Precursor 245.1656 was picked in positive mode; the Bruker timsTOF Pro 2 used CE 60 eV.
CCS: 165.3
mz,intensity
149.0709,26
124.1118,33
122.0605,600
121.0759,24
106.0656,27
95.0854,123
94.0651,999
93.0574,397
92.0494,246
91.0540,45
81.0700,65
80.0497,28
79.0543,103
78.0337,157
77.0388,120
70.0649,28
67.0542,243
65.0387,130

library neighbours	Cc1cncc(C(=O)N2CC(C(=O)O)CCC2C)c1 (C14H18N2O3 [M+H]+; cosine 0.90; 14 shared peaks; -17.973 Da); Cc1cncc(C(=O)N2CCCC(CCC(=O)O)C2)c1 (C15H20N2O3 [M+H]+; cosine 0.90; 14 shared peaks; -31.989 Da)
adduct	[M+H]+
formula	C15H20N2O
rdbe	7
smiles	Cc1cncc(C(=O)N2CC3CCCCC3C2)c1
